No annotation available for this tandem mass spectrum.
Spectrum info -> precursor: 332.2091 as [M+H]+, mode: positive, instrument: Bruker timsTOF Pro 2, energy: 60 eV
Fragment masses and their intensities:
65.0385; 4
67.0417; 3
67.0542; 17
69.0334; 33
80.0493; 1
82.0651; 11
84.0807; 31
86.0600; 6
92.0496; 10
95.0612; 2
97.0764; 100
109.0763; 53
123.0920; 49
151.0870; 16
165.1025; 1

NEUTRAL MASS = 331.2008
PRECURSOR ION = C17H26N5O2+
FRAGMENTS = 123.0920 C7H11N2+; 109.0763 C6H9N2+; 97.0764 C5H9N2+; 84.0807 C5H10N+; 69.0334 C4H5O+
FORMULA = C17H25N5O2
RDBE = 8
GROUPS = amide, pyrazole
SMILES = Cc1cc(C)n(C(C)CC(=O)NC2(c3noc(C)n3)CCCC2)n1
